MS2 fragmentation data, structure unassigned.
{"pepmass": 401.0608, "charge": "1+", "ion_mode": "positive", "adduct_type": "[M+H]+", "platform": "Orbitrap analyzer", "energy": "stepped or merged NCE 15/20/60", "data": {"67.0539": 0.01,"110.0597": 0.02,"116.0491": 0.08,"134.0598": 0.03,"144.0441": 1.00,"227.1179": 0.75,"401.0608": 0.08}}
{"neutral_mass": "400.0535", "precursor_ion": "C18H18BrN4O2+", "fragments": "227.1179 C14H15N2O+, 144.0441 C9H6NO+, 134.0598 C8H8NO+, 116.0491 C8H6N+", "formula": "C18H17BrN4O2", "rdbe": "12", "groups": "amide; pyridine; piperidine; pyrimidine; aryl bromide", "smiles": "O=C(c1cc2ccccn2c1)N1CCCC(Oc2ncc(Br)cn2)C1"}
